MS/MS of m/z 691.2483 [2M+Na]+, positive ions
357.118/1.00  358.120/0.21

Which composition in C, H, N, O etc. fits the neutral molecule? C16H14N8O. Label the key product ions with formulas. 357.118 C16H14N8NaO+. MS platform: Bruker timsTOF Pro 2. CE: 20 eV. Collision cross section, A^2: 269.0.
